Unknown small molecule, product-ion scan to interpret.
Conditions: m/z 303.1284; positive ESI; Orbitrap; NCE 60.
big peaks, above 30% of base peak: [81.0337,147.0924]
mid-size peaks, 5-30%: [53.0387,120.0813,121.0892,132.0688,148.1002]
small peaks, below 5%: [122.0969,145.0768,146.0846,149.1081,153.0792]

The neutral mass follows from [M+H]+ as 303.1284 - 1.0073 = 302.1211 Da.
There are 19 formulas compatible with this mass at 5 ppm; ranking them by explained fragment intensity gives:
C12H19FN4O2S -0.5 ppm, 100%
C13H23N2O2PS -2.2 ppm, 100%
C15H18N4OS +3.3 ppm, 99%
C14H20ClFN2O2 +4.6 ppm, 99%
C14H23ClN2OS -2.8 ppm, 98%
Coverage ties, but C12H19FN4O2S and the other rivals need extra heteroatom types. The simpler C15H18N4OS is right (+3.3 ppm; RDBE 9).
Working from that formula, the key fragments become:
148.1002 C9H12N2+, loss of C6H7N2OS
147.0924 C9H11N2+, loss of C6H8N2OS
132.0688 C8H8N2+, loss of C7H11N2OS
121.0892 C8H11N+, loss of C7H8N3OS
120.0813 C8H10N+, loss of C7H9N3OS
81.0337 C5H5O+, loss of C10H14N4S
53.0387 C4H5+, loss of C11H14N4OS
Proposed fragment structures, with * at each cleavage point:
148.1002 *N=Cc1ccc(N(C)C)cc1
147.0924 *N=Cc1ccc(N(C)C)cc1
121.0892 *c1ccc(N(C)C)cc1
120.0813 *c1ccc(N(C)C)cc1
The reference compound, CN(C)c1ccc(C=NNC(=S)NCc2ccco2)cc1, has the formula C15H18N4OS.
